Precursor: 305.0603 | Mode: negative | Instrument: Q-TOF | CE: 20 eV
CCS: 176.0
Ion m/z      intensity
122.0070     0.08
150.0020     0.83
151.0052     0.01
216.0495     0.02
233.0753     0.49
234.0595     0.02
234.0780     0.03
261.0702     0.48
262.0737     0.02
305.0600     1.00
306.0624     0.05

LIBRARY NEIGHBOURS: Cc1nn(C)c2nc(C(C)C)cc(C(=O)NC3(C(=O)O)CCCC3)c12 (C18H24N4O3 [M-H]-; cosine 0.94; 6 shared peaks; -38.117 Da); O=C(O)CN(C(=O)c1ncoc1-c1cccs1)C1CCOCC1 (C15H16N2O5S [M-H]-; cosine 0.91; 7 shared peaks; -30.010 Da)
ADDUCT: [M-H]-
FORMULA: C14H14N2O4S
PRECURSOR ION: C14H13N2O4S-
FRAGMENTS: 261.0702 C13H13N2O2S-, 233.0753 C12H13N2OS-, 150.0020 C7H4NOS-
SMILES: O=C(NC1(C(=O)O)CCCC1)c1ncoc1-c1cccs1
NAME: 1-[5-(thiophen-2-yl)-1,3-oxazole-4-amido]cyclopentane-1-carboxylic acid
